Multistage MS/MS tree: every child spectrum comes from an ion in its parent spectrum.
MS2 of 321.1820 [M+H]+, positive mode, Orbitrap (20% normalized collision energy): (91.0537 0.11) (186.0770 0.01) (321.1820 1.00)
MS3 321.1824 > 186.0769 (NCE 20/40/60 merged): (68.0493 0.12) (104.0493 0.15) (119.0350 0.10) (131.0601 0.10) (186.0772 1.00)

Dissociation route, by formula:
C18H21N6+ -(C9H13N)-> C9H8N5+
Elemental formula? C18H20N6. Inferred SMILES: c1ccc(CN2CC3CN(c4ncnc5[nH]ncc45)CC3C2)cc1.
